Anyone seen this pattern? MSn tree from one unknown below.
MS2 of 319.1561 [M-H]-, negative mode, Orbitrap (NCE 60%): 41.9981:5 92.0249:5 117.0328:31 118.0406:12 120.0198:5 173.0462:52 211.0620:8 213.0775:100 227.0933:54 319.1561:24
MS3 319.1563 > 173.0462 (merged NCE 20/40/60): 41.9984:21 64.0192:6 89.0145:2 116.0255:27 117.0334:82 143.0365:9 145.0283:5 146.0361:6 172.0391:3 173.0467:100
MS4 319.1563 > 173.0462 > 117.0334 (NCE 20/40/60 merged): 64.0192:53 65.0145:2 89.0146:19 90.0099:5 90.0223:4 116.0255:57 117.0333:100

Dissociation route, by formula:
C19H19N4O- -(C11H14)-> C8H5N4O- -(C2H2NO)-> C6H3N3-
1. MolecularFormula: C19H20N4O
2. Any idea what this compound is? 1-{3H-imidazo[4,5-b]pyridine-6-carbonyl}-3-methyl-4-phenylpiperidine
3. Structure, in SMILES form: CC1CN(C(=O)c2cnc3nc[nH]c3c2)CCC1c1ccccc1
